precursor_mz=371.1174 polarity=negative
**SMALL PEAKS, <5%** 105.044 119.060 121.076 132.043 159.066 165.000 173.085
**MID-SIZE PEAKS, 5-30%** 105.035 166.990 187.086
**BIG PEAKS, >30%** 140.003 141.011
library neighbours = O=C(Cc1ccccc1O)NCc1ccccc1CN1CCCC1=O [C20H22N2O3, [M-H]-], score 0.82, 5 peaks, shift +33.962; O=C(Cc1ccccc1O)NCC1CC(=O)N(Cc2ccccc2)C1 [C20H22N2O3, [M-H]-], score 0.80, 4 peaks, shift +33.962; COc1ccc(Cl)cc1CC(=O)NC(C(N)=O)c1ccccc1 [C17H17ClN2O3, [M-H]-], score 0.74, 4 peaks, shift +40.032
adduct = [M-H]-
formula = C20H21ClN2O3
smiles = COc1ccc(Cl)cc1CC(=O)NCc1cccc(NC(=O)C2CC2)c1
instrument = Bruker timsTOF Pro 2
collision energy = 60 eV
ccs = 187.3
